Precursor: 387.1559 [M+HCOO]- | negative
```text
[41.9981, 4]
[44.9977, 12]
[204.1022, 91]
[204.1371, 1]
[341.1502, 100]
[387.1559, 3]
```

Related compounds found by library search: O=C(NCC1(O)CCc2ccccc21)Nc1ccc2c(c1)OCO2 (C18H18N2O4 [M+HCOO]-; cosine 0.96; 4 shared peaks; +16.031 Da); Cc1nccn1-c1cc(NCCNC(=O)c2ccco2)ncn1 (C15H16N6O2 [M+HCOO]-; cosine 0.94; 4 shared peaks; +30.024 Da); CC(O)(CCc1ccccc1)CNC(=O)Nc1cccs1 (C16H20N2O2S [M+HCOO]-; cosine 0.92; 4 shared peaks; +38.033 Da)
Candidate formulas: C19H22N2O4 (-0.8 ppm), C13H23N6O3P (+2.3 ppm), C12H19FN8O3 (+3.7 ppm), C18H25F2O2P (+4.9 ppm); 28 CHNOPSFCl formulas within 5 ppm
Empirical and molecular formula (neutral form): C19H22N2O4
Peak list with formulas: 341.1502 C19H21N2O4-, 204.1022 C12H14NO2-, 44.9977 CHO2-, 41.9981 CNO-
Structure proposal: CC(O)(CCc1ccccc1)CNC(=O)Nc1ccc2c(c1)OCO2
Which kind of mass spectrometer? Orbitrap ID-X
CE: NCE 15
